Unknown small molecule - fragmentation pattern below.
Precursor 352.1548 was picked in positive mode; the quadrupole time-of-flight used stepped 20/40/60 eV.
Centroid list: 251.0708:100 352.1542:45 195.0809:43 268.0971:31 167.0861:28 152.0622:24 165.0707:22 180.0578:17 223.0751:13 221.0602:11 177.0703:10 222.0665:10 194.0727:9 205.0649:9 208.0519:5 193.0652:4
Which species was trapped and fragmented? [M+H]+
Elemental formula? C21H21NO4
Which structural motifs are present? amide; methoxy; benzene ring; furan
What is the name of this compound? 7-(2-methoxyphenyl)-N-(oxan-4-yl)-1-benzofuran-2-carboxamide
Best-matching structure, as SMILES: COc1ccccc1-c1cccc2cc(C(=O)NC3CCOCC3)oc12
